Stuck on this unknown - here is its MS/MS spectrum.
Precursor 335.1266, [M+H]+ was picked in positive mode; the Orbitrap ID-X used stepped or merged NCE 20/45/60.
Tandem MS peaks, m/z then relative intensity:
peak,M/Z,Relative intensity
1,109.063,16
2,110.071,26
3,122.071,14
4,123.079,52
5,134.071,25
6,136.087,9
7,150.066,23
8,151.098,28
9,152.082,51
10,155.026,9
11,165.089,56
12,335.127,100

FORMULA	C16H19ClN4O2
SMILES	Cc1cc(Cl)ccc1OCC(=O)Nc1cn[nH]c1C1CCNC1
